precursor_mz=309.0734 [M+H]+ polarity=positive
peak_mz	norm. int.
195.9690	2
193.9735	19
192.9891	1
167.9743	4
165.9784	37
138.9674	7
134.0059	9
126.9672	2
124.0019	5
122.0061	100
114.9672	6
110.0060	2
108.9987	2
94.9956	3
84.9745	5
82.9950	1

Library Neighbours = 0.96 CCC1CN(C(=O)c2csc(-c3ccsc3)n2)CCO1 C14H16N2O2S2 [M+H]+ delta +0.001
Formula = C14H16N2O2S2
Fragments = 193.9735 C8H4NOS2+; 165.9784 C7H4NS2+
Groups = amide; morpholine; thiophene; thiazole
Smiles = CC1CN(C(=O)c2csc(-c3ccsc3)n2)C(C)CO1
Instrument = Bruker timsTOF Pro 2
Collision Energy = 60 eV
Ccs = 170.3
